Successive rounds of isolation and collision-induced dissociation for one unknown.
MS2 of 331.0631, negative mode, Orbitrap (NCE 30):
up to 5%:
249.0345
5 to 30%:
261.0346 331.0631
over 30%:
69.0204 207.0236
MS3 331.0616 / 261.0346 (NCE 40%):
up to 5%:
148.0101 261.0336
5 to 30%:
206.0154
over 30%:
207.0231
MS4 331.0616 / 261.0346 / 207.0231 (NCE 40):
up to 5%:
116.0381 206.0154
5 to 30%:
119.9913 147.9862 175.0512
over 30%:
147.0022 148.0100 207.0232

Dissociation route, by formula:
C13H11N6O3S-, minus CH2N4 gives C12H9N2O3S-, minus C3H2O gives C9H7N2O2S-
Question: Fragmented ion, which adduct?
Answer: [M-H]-
Question: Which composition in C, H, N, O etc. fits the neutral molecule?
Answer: C13H12N6O3S
Question: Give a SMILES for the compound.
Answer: c1(NC(=O)CCn2cnnn2)nc2ccc(C(=O)OC)cc2s1
